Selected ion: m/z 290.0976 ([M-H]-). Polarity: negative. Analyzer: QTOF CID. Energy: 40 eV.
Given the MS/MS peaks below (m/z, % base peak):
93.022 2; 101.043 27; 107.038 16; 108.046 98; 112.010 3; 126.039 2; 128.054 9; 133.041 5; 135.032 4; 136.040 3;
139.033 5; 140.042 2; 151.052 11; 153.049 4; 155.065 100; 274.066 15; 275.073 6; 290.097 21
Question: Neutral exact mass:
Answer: 291.1041
Question: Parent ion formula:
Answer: C14H16N3O2S-
Question: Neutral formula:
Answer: C14H17N3O2S
Question: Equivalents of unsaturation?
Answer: 8
Question: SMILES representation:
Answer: Cc1cc(=O)c(C(=O)NCc2csc(C(C)C)n2)c[nH]1
Question: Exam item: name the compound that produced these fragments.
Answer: 6-methyl-4-oxo-N-{[2-(propan-2-yl)-1,3-thiazol-4-yl]methyl}-1,4-dihydropyridine-3-carboxamide
